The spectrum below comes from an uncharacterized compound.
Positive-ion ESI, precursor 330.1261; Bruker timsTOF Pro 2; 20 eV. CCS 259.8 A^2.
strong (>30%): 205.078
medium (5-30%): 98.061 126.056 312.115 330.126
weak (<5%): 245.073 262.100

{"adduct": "[M+H]+", "formula": "C17H16FN3O3", "smiles": "c1(NC(=O)CNC(=O)C2CC2)ccc(Oc2ccc(F)cc2)cn1"}
